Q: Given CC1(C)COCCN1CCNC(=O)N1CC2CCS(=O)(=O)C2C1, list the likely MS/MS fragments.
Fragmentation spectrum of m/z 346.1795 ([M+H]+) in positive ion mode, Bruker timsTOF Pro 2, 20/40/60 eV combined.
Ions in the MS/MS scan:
* [79.0547, 2] = C6H7+
* [81.0704, 3] = C6H9+
* [96.0449, 2] = C5H6NO+
* [113.0713, 11] = C5H9N2O+
* [138.0789, 3] = C7H10N2O+
* [139.0869, 29] = C7H11N2O+
* [185.1287, 18] = C9H17N2O2+
* [188.0380, 7] = C7H10NO3S+
* [231.0804, 100] = C9H15N2O3S+
* [346.1803, 94] = C15H28N3O4S+
